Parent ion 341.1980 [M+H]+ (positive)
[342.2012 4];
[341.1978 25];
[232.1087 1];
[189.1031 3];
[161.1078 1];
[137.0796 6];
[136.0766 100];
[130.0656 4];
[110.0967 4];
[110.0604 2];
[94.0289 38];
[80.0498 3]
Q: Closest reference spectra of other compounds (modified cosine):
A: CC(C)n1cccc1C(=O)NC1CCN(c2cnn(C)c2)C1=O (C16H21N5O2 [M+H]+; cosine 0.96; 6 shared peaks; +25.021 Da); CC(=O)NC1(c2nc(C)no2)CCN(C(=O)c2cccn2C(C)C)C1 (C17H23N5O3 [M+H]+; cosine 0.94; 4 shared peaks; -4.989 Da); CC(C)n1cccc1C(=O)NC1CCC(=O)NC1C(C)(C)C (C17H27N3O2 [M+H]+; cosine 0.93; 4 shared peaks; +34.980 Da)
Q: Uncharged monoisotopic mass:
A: 340.1899
Q: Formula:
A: C19H24N4O2
Q: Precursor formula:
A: C19H25N4O2+
Q: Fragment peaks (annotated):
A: 189.1031 C11H13N2O+; 136.0766 C8H10NO+; 130.0656 C9H8N+; 110.0967 C7H12N+; 94.0289 C5H4NO+; 80.0498 C5H6N+
Q: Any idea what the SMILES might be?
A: c1cnccc1C1C(CNC(=O)c2cccn2C(C)C)CC(=O)N1C
Q: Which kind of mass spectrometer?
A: Bruker timsTOF Pro 2
Q: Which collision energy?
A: 20/40/60 eV combined
Q: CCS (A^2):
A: 188.9
